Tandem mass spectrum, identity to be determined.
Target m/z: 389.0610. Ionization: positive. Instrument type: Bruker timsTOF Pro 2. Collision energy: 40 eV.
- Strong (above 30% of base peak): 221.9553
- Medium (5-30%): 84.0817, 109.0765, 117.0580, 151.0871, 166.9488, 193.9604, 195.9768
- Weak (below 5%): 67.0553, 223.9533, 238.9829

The [M+H]+ assignment implies a neutral mass of 389.0610 - 1.0073 = 388.0537 Da.
The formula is C17H17BrN4O2 (+0.6 ppm, RDBE 11).
How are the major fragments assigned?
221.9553 C9H5BrNO+, loss of C8H13N3O
195.9768 C8H7BrN+, loss of C9H11N3O2
193.9604 C8H5BrN+, loss of C9H13N3O2
151.0871 C8H11N2O+, loss of C9H7BrN2O
117.0580 C8H7N+, loss of C9H11BrN3O2
109.0765 C6H9N2+, loss of C11H9BrN2O2
84.0817 C5H10N+, loss of C12H8BrN3O2
67.0553 C5H7+, loss of C12H11BrN4O2
Q: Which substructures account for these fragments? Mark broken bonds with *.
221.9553 *C(=O)c1cc2ccc(Br)cc2[nH]1
195.9768 *c1cc2ccc(Br)cc2[nH]1
193.9604 *c1cc2ccc(Br)cc2[nH]1
151.0871 *C1(c2noc(C)n2)CCCC1
Conclusion: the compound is Cc1nc(C2(NC(=O)c3cc4ccc(Br)cc4[nH]3)CCCC2)no1, formula C17H17BrN4O2.
